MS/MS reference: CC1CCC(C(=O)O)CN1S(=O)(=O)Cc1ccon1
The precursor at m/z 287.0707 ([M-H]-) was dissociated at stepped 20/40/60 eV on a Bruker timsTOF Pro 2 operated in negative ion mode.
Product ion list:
Product m/z | RelativeIntensity (%) | ion
142.0874 | 100 | C7H12NO2-
179.1188 | 39 | 
207.1140 | 28 | 
243.0808 | 94 | C10H15N2O3S-
245.0605 | 9 | C9H13N2O4S-
287.0707 | 91 | C11H15N2O5S-
CCS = 167.6
